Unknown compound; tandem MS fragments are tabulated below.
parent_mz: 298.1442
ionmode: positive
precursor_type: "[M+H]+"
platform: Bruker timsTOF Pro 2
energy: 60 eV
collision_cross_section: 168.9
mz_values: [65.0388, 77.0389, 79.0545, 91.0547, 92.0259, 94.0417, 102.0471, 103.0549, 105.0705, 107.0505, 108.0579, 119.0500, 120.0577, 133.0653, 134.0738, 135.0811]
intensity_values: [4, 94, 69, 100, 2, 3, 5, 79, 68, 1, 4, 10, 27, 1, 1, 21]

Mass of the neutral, [M+H]+ basis: 298.1442 - 1.0073 = 297.1369 Da
27 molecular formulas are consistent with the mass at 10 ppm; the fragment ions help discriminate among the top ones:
C11H19N7OS -0.9 ppm, 100%
C18H19NO3 +1.4 ppm, 100%
C15H20FNO4 -2.4 ppm, 100%
C13H20ClN5O +4.3 ppm, 100%
Rather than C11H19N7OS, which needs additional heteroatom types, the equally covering C18H19NO3 is selected (+1.4 ppm, RDBE 10).
Given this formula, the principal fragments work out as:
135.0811 C9H11O+, loss of C9H9NO2
120.0577 C8H8O+, loss of C10H12NO2
105.0705 C8H9+, loss of C10H11NO3
103.0549 C8H7+, loss of C10H13NO3
91.0547 C7H7+, loss of C11H13NO3; benzyl/tropylium
79.0545 C6H7+, loss of C12H13NO3
77.0389 C6H5+, loss of C12H15NO3; phenyl
Substructure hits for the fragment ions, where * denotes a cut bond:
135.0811 *CCc1ccc(OC)cc1
105.0705 *CCc1ccc(*)cc1
103.0549 *CCc1ccc(*)cc1
Annotation: COc1ccc(CCNC(=O)C2Cc3ccccc3O2)cc1, C18H19NO3
Isomers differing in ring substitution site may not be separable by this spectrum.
